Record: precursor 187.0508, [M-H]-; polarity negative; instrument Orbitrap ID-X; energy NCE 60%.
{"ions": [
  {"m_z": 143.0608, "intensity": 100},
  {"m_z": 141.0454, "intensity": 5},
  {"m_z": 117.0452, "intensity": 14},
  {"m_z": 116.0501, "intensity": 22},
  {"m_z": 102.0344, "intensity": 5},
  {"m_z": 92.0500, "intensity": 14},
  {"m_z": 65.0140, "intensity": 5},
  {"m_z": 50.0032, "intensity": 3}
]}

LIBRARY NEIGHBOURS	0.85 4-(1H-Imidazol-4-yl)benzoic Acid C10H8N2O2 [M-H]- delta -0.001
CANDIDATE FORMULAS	C7H12ClF3 (+0.6 ppm), C5H9ClN6 (+1.9 ppm), C10H8N2O2 (-2.7 ppm), C5H8F4N2O (+4.3 ppm)
FORMULA	C10H8N2O2
GROUPS	carboxylic acid, benzene ring, pyridine
SMILES	Nc1c(C(=O)O)cnc2ccccc12
